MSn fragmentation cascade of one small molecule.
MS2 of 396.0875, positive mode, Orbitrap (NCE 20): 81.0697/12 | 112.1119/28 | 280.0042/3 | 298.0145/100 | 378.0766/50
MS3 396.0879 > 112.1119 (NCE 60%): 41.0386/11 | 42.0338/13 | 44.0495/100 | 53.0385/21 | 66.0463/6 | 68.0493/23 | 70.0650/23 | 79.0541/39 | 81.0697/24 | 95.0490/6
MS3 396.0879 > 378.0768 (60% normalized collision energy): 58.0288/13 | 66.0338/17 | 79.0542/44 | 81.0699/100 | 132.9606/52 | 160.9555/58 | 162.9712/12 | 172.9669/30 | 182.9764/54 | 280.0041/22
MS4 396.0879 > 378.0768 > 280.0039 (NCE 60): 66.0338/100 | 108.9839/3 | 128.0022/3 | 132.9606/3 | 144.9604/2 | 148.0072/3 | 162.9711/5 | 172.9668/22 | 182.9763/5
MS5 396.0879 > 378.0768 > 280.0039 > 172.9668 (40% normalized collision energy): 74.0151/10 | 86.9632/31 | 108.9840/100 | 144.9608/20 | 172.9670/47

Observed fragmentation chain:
C18H20Cl2N3O3+ -(C11H6Cl2N2O3)-> C7H14N+
C18H20Cl2N3O3+ -(H2O)-> C18H18Cl2N3O2+ -(C6H10O)-> C12H8Cl2N3O+
{"adduct": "[M+H]+", "formula": "C18H19Cl2N3O3", "smiles": "O(c1ccc(C(=O)N(C)CC2(O)CCCC2)nn1)c1cccc(Cl)c1Cl"}
